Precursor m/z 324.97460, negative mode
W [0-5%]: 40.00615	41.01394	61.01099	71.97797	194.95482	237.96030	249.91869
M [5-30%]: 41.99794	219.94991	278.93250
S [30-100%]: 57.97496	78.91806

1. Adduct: [M-H]-
2. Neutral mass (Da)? 325.9837
3. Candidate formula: C11H11BrN4OS
4. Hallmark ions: 78.91806 = bromide, 41.99794 = cyanate
5. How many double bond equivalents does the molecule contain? 8
6. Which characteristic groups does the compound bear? aniline nitrogen; thioether; benzene ring; aryl bromide
7. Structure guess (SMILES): c1(SCC)nc(=O)c(-c2cc(Br)ccc2N)n[nH]1
8. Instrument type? Orbitrap ID-X
9. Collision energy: NCE 60%
